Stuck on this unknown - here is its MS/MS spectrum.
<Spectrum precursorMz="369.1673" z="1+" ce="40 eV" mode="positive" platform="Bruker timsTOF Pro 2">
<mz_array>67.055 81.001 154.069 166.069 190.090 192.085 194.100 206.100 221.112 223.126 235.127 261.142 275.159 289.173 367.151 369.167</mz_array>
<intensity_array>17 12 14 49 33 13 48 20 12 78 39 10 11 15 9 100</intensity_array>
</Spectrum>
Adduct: [M+H]+. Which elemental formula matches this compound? C18H28N2O2S2. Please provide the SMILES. CS(=O)(=O)CC1(CN2CCCC(c3nc4c(s3)CCCC4)C2)CC1.
